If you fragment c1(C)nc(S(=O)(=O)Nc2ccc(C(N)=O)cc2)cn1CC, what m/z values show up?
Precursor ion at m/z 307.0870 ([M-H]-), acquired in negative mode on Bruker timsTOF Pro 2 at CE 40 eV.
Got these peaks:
strong (>30%): 134.048 170.073 213.078 214.086 307.087
medium (5-30%): 95.025 133.041 135.057 144.000 171.081 174.068 184.087 195.067 198.066 200.084
weak (<5%): 81.043
